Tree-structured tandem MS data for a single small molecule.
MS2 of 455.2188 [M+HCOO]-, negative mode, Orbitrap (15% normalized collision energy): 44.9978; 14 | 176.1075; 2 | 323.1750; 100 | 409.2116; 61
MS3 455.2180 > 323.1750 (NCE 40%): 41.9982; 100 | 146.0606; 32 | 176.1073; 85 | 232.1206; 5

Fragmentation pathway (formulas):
C25H31N2O6- -(C5H8O4)-> C20H23N2O2-
{"formula": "C24H30N2O4", "smiles": "COC(=O)CCNC(=O)C(Cc1ccccc1)NC(=O)c1ccc(C(C)(C)C)cc1"}
